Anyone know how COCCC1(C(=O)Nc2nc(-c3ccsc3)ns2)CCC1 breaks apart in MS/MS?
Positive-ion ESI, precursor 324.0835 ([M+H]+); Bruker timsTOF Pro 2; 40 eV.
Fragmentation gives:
30-100%	79.0546 [C6H7+], 81.0702 [C6H9+]
5-30%	83.0858 [C6H11+], 113.0963 [C7H13O+], 155.0279, 264.0258 [C11H10N3OS2+]
0-5%	77.0389 [C6H5+], 141.9775
